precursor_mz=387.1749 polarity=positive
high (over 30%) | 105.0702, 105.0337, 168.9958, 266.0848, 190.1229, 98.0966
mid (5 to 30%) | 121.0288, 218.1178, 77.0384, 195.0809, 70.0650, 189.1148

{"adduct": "[M+H]+", "neutral_mass": "386.1664", "formula": "C21H26N2O3S", "precursor_ion": "C21H27N2O3S+", "smiles": "O=C(NCCc1ccccc1)c1cccc(S(=O)(=O)N2CCCCCC2)c1", "instrument": "Bruker timsTOF Pro 2", "collision_energy": "40 eV", "ccs": "195.7"}
